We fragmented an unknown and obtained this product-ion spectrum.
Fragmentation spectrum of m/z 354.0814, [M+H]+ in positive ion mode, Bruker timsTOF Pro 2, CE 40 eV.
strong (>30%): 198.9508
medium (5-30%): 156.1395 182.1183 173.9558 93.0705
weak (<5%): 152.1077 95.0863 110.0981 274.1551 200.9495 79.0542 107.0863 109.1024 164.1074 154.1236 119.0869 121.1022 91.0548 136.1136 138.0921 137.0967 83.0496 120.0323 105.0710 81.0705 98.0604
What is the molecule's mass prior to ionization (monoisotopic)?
353.0739
Can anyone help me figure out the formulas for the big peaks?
198.9508 C6H4BrN2O+, 182.1183 C10H16NO2+, 156.1395 C9H18NO+, 152.1077 C9H14NO+, 93.0705 C7H9+
Neutral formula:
C15H20BrN3O2
Compute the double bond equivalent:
7
Which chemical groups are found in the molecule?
urea; pyridine; pyrrolidine; aryl bromide
Compound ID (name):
N-(3-bromopyridin-4-yl)-3-(oxan-4-yl)pyrrolidine-1-carboxamide
Resolved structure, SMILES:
O=C(Nc1ccncc1Br)N1CCC(C2CCOCC2)C1
